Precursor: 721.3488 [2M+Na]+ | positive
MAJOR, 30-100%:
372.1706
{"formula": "C18H24FN3O3", "instrument": "Bruker timsTOF Pro 2", "collision_energy": "40 eV", "ccs": "265.1"}
